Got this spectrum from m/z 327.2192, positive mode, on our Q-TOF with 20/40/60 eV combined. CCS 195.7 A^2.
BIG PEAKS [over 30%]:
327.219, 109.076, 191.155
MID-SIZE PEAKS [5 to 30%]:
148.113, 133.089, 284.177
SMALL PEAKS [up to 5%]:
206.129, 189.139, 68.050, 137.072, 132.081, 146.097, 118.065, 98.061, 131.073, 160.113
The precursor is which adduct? [M+H]+. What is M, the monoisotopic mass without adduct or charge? 326.2107. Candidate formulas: C16H27FN4O2 (+0.4 ppm), C18H31ClN2O (-1.7 ppm), C19H26N4O (+3.9 ppm), C14H32FN2O3P (-4.7 ppm), C12H23FN10 (+8.6 ppm); 19 CHNOPSFCl formulas within 10 ppm. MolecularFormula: C19H26N4O. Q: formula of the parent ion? C19H27N4O+. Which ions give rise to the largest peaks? 191.155 C12H19N2+, 148.113 C10H14N+, 109.076 C6H9N2+. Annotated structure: Cc1cccc(N2CCN(C(=O)Cc3c(C)n[nH]c3C)CC2)c1C.
